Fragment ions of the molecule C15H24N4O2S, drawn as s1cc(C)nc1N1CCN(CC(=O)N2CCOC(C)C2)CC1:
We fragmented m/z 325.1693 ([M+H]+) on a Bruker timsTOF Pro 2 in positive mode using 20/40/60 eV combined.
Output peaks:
| m/z | rel. int. | ion |
|---|---|---|
| 80.0496 | 9 | C5H6N+ |
| 82.0653 | 26 | C5H8N+ |
| 114.0374 | 6 |  |
| 115.0328 | 24 | C4H7N2S+ |
| 141.0485 | 58 | C6H9N2S+ |
| 153.0481 | 5 | C7H9N2S+ |
| 167.0641 | 11 | C8H11N2S+ |
| 196.0910 | 58 | C9H14N3S+ |
| 325.1701 | 100 | C15H25N4O2S+ |
